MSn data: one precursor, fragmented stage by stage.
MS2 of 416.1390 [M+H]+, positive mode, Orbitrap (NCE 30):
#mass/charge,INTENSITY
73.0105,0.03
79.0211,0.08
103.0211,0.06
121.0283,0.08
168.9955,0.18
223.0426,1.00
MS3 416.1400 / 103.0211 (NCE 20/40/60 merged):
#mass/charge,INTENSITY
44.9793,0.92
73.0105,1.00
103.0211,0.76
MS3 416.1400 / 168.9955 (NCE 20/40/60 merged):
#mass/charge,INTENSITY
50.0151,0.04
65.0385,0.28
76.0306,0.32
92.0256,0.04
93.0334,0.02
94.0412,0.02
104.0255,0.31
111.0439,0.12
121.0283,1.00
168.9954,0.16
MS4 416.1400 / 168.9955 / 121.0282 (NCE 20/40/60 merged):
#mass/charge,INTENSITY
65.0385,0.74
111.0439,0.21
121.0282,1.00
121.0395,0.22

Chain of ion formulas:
C19H22N5O4S+, minus C15H15N5O3 gives C4H7OS+
C19H22N5O4S+, minus C12H17N5O gives C7H5O3S+, minus OS gives C7H5O2+
Q: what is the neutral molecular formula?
C19H21N5O4S
Putative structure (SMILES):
C1CC1CS(=O)(=O)c1ccc(C(=O)Nc2[nH]nc(N3CCOCC3)c2C#N)cc1
